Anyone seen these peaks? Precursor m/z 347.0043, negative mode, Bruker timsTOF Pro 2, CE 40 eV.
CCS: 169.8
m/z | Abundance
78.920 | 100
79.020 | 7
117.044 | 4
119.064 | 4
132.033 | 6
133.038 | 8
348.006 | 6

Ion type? [M-H]-. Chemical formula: C15H13BrN2O3. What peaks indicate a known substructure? 78.920 = bromide. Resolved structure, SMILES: Cc1cc(Br)oc1C(=O)N1CCC(=O)Nc2ccccc21.
